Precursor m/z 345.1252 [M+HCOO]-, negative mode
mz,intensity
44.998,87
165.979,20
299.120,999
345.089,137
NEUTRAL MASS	300.1274
CANDIDATE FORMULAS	C17H17FN2O2 (-1.4 ppm), C10H17FN8S (-3.6 ppm), C13H26Cl2O3 (+3.7 ppm); 20 CHNOPSFCl formulas within 5 ppm
FORMULA	C17H17FN2O2
FRAGMENTS	299.120 C17H16FN2O2-
INSTRUMENT	Orbitrap ID-X
COLLISION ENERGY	NCE 20%
